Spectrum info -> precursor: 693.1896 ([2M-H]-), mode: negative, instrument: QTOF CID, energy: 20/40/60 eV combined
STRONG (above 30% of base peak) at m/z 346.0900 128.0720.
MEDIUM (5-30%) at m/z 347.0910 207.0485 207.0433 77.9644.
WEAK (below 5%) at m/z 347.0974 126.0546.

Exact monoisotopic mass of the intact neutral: 347.0973. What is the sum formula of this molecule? C13H21N3O4S2. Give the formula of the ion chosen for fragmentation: C26H41N6O8S4-. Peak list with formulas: 346.0900 C13H20N3O4S2-; 128.0720 C6H10NO2-; 77.9644 NO2S-. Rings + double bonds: 5. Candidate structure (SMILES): C(Cc1ncc(CC)s1)NS(=O)(=O)N1CCC(C(=O)O)CC1.
